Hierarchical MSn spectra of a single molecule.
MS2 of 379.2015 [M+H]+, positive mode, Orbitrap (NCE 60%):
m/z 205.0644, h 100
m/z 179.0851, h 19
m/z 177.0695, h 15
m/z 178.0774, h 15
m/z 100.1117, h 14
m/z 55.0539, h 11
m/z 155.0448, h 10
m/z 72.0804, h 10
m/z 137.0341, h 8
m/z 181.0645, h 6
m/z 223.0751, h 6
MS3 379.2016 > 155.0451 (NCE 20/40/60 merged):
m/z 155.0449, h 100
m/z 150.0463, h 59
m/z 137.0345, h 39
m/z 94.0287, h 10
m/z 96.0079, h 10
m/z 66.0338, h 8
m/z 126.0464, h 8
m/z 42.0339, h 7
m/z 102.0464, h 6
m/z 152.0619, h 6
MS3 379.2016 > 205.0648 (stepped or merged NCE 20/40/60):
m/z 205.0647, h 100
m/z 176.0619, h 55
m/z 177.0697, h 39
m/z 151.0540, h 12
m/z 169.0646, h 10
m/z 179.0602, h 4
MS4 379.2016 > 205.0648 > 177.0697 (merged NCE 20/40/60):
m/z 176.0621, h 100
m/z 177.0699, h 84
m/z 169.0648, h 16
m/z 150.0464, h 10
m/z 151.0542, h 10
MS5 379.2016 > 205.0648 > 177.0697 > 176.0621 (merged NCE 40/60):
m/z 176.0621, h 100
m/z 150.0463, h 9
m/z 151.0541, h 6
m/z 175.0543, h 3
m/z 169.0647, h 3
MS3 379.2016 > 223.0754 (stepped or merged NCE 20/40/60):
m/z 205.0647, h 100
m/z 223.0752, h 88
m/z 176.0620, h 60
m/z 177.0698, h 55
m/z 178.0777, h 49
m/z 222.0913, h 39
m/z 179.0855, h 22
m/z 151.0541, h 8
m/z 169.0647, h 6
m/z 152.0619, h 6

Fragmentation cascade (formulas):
C23H27N2O3+ -(C17H20)-> C6H7N2O3+
C23H27N2O3+ -(C8H18N2O2)-> C15H9O+ -(CO)-> C14H9+ -(H)-> C14H8+
C23H27N2O3+ -(C8H16N2O)-> C15H11O2+
So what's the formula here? C23H26N2O3. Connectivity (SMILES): CC1=C(C(=O)OC2CCCCCC2)C(c2cccc3ccccc23)NC(=O)N1.
